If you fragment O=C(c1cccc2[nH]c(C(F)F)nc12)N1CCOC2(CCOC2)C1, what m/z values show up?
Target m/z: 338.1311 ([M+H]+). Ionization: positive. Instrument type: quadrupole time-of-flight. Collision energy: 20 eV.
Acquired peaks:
> 83.050=0.13
> 126.092=0.03
> 195.037=0.91
> 213.047=0.04
> 238.080=0.10
> 268.089=0.02
> 320.121=0.04
> 338.132=1.00
